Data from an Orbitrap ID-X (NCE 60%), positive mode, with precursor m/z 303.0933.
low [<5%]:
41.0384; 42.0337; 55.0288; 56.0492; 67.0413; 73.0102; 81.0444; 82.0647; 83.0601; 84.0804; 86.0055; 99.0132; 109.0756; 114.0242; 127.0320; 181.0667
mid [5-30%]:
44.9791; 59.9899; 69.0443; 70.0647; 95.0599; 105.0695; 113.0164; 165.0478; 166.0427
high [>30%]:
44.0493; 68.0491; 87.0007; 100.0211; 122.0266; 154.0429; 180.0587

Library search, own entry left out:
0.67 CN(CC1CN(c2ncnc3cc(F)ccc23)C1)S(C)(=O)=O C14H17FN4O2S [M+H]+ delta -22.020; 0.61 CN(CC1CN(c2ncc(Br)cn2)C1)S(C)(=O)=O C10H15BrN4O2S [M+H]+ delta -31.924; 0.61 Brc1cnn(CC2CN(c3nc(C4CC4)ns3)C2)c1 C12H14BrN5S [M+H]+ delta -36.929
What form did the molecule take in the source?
[M+H]+
MONOISOTOPIC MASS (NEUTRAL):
302.0871
Formula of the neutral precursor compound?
C11H18N4O2S2
SMILES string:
CN(CC1CN(c2nc(C3CC3)ns2)C1)S(C)(=O)=O
